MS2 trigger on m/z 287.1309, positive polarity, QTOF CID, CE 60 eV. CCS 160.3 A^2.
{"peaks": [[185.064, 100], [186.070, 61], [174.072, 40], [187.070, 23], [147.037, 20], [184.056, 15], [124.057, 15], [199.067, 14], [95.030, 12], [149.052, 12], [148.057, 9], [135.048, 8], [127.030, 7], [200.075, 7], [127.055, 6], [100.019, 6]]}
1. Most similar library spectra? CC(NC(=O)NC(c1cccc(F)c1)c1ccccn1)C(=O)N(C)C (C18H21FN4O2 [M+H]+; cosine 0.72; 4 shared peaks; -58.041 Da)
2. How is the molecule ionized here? [M+H]+
3. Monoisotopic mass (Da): 286.1230
4. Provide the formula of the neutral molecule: C15H15FN4O
5. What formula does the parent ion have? C15H16FN4O+
6. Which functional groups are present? aniline nitrogen; nitrile; benzene ring; piperidine; aryl fluoride
7. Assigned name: 2-fluoro-6-[4-(3-methyl-1,2,4-oxadiazol-5-yl)piperidin-1-yl]benzonitrile
8. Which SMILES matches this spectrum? c1(C#N)c(F)cccc1N1CCC(c2nc(C)no2)CC1
